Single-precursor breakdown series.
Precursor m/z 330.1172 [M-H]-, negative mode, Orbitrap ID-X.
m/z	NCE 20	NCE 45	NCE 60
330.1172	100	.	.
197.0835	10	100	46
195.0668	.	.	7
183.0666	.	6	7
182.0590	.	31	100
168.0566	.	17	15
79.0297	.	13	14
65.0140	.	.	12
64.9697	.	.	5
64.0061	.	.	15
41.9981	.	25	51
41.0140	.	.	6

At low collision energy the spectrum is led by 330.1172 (C16H14F2N5O-); at high energy, 182.0590 (C10H6N4-) takes over.
fragments	197.0835 C11H9N4-, 182.0590 C10H6N4-, 168.0566 C10H6N3-, 41.9981 CNO-
formula	C16H15F2N5O
smiles	Cn1nc(-c2ccccc2)c2c(NC(=O)C3CC3C(F)F)[nH]nc21
